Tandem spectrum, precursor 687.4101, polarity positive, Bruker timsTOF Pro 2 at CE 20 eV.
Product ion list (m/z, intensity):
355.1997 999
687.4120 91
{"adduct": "[2M+Na]+", "formula": "C19H28N2O3", "fragments": "355.1997 C19H28N2NaO3+"}
